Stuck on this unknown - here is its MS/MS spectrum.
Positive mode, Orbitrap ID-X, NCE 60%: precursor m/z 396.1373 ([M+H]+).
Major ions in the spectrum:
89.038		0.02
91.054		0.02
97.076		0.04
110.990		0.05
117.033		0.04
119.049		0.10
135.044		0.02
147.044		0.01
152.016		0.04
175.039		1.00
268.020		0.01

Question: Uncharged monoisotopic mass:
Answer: 395.1304
Question: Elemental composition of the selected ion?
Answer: C21H22N3O3S+
Question: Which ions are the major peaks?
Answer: 175.039 C10H7O3+; 152.016 C7H6NOS+; 119.049 C8H7O+; 117.033 C8H5O+; 97.076 C5H9N2+
Question: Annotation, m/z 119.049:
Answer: C8H7O+
Question: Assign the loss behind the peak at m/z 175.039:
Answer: C11H15N3S
Question: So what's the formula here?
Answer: C21H21N3O3S
Question: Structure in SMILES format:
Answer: COc1cccc2cc(C(=O)NCC(c3ccsc3)n3nc(C)cc3C)oc12
